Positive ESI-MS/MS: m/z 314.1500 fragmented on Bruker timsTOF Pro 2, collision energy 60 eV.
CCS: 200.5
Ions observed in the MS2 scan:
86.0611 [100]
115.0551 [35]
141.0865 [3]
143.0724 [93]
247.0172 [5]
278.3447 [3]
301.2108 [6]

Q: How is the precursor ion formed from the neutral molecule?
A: [M+H]+
Q: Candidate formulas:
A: C17H19N3O3 (+0.3 ppm), C9H23N5O5S (+2.3 ppm), C10H16FN9O2 (+5.2 ppm); 36 CHNOPSFCl formulas within 10 ppm
Q: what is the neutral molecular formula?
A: C17H19N3O3
Q: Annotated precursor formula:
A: C17H20N3O3+
Q: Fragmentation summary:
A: 86.0611 C4H8NO+
Q: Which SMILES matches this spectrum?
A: c1(CNC(=O)C2COCCN2C(C)=O)ccc2ncccc2c1
